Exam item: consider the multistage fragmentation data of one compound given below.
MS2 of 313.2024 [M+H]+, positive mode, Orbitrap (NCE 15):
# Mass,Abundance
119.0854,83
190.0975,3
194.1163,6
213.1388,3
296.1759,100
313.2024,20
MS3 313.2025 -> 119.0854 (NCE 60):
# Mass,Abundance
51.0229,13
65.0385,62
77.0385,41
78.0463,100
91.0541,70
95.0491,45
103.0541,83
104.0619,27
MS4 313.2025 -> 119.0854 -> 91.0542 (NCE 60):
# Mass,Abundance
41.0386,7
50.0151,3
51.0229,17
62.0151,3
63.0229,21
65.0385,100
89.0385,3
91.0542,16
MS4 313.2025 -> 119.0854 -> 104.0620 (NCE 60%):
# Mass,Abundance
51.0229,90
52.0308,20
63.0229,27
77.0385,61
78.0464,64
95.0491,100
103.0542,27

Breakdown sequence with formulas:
C18H25N4O+ -(C9H14N4O)-> C9H11+ -(C2H4)-> C7H7+
C18H25N4O+ -(C9H14N4O)-> C9H11+ -(CH3)-> C8H8+
Question: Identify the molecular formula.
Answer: C18H24N4O
Question: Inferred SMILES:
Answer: CCc1cccc(CNC2CCC(=O)NC2c2cnn(C)c2)c1
Question: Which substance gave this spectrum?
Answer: rac-(5R,6S)-5-{[(3-ethylphenyl)methyl]amino}-6-(1-methyl-1H-pyrazol-4-yl)piperidin-2-one
